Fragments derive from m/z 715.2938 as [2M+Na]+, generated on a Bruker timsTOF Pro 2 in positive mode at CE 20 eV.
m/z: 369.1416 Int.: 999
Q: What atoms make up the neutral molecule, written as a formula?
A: C16H24F2N2O2S
Q: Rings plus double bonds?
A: 5
